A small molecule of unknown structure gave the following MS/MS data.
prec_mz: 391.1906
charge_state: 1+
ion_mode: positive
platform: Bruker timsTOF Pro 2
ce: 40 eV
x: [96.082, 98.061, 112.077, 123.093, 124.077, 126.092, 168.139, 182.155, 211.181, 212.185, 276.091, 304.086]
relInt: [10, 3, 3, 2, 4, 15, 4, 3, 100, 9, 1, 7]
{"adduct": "[M+H]+", "precursor_ion": "C20H28ClN4O2+", "formula": "C20H27ClN4O2", "smiles": "CC(C)C(C)NC(=O)C1CCN(Cc2nc3ccc(Cl)cc3c(=O)[nH]2)CC1"}
